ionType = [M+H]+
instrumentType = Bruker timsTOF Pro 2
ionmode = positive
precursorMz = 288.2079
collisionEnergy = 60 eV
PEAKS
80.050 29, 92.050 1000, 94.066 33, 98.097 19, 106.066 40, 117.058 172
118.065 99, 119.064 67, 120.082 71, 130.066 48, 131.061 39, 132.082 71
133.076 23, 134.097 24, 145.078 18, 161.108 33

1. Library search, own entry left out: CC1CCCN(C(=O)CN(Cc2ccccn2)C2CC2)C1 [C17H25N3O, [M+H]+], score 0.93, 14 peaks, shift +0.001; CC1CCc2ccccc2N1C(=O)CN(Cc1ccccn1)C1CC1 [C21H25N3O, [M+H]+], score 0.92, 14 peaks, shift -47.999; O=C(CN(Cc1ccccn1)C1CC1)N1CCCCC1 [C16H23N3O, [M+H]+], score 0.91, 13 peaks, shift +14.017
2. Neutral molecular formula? C17H25N3O
3. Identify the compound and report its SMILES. O=C(CN(Cc1ccccn1)C1CC1)N1CCCCCC1
